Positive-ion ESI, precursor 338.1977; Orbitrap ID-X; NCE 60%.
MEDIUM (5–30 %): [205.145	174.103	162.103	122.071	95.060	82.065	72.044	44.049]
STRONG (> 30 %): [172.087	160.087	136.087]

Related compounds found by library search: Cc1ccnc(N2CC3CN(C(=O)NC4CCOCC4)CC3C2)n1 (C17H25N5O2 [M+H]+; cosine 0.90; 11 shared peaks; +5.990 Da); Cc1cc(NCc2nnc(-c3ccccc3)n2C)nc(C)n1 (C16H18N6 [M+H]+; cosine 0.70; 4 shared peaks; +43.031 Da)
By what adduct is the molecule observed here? [M+H]+
Which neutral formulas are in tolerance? C19H23N5O (+0.5 ppm), C16H32FNOS2 (-1.5 ppm), C19H31NS2 (+1.9 ppm), C14H23F4N5 (+4.3 ppm), C18H27NO5 (+4.5 ppm); 12 CHNOPSFCl formulas within 5 ppm
Formula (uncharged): C19H23N5O
Top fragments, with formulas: 205.145 C11H17N4+; 174.103 C10H12N3+; 172.087 C10H10N3+; 160.087 C9H10N3+; 136.087 C7H10N3+; 122.071 C6H8N3+; 72.044 C3H6NO+; 44.049 C2H6N+
Inferred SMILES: Cc1ccnc(N2CC3CN(C(=O)Nc4ccccc4C)CC3C2)n1
